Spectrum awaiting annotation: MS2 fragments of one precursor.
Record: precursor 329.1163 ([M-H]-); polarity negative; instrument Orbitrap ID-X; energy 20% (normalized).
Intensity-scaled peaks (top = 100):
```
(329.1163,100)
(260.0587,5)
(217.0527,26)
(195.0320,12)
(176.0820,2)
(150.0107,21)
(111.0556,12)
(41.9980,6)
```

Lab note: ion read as [M-H]-, so M = 329.1163 + 1.0073 = 330.1236 Da.
Of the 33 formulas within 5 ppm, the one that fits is C17H19ClN4O (-3.5 ppm, RDBE 10).
The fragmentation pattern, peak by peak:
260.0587 C13H11ClN3O-, loss of C4H7N
150.0107 C8H5ClN-, loss of C9H13N3O
111.0556 C5H7N2O-, loss of C12H11ClN2
41.9980 CNO-, loss of C16H18ClN3; cyanate
Which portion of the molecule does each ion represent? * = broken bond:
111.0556 *C(=O)N1CCN(*)CC1
The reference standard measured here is 1-(4-CHLOROPHENYL)-4-(3-CYCLOPROPYL-1H-PYRAZOLE-5-CARBONYL)PIPERAZINE, C17H19ClN4O, O=C(c1cc(C2CC2)[nH]n1)N1CCN(c2ccc(Cl)cc2)CC1.
